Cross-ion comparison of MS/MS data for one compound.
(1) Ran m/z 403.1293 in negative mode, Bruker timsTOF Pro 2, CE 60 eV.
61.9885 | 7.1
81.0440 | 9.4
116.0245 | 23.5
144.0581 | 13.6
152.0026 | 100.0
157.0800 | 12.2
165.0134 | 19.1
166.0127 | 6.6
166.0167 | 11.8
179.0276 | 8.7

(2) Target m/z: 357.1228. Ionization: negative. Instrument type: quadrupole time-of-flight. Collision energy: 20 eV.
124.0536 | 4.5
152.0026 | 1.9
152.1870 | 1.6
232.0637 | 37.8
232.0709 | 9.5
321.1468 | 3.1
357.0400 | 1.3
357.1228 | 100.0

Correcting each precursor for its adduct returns 358.1311 from 403.1293 as [M+HCOO]-; 358.1301 from 357.1228 as [M-H]-.
Predicted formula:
C17H19ClN6O
Fragmentation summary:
from the [M-H]- precursor, 321.1468 C17H17N6O-
Annotation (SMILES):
Cn1cc(C(=O)NCC2CCN(c3ncc(C#N)cc3Cl)CC2)cn1
Structure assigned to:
N-{[1-(3-chloro-5-cyanopyridin-2-yl)piperidin-4-yl]methyl}-1-methyl-1H-pyrazole-4-carboxamide
